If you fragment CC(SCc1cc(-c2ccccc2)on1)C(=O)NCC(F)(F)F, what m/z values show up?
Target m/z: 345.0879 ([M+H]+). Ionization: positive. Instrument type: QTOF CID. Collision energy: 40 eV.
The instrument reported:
77.0386   0.10 (C6H5+)
91.0543   0.07
103.0547   0.08
105.0339   1.00
112.0374   0.11 (C3H5F3N+)
115.0545   0.20
130.0658   0.30
133.0653   0.13
144.0576   0.07
147.0270   0.08
159.0270   0.11
159.0681   0.11 (C10H9NO+)
172.0763   0.10
175.0218   0.06 (C10H7OS+)
200.0534   0.13
218.0640   0.27
CCS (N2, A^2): 176.1
